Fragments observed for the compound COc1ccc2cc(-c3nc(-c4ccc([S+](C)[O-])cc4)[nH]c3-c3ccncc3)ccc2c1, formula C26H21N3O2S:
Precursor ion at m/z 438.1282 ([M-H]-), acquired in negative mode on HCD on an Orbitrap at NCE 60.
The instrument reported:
348.1125 7
360.1129 11
375.1003 4
376.1077 94
380.0849 12
391.1313 2
392.1019 2
407.0721 4
408.0796 100
423.1033 2
